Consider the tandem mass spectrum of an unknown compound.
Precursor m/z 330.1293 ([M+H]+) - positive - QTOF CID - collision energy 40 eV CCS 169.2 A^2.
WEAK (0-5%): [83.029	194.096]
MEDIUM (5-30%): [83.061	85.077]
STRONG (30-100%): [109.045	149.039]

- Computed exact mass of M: 329.1209
- What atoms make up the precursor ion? C14H21FN3O3S+
- Fragmentation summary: 109.045 C7H6F+; 85.077 C4H9N2+; 83.061 C4H7N2+
- Looking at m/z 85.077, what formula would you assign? C4H9N2+
- Product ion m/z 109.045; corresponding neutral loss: C7H15N3O3S
- Diagnostic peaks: 109.045 = fluorobenzyl
- Determine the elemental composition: C14H20FN3O3S
- Determine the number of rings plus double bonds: 6
- Which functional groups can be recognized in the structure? amide, sulfonamide, benzene ring, piperazine, aryl fluoride
- Structure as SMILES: C(=O)(Cc1ccccc1F)N1CCN(S(=O)(=O)N(C)C)CC1
